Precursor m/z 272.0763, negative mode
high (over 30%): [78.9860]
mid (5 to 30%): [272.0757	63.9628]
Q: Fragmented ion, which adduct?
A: [M-H]-
Q: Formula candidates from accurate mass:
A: C12H16FNO3S (+0.3 ppm), C9H14F3NO5 (+4.3 ppm), C11H15NO7 (-4.7 ppm), C7H11F4N5O2 (-4.8 ppm), C12H19NO2S2 (-7.9 ppm); 29 CHNOPSFCl formulas within 10 ppm
Q: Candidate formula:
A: C12H16FNO3S
Q: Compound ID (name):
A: 3-fluoro-N-(2-methanesulfonyl-2-methylpropyl)benzamide
Q: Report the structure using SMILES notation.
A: CC(C)(CNC(=O)c1cccc(F)c1)S(C)(=O)=O
Q: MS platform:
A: Bruker timsTOF Pro 2
Q: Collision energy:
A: 20 eV
Q: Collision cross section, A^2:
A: 169.5
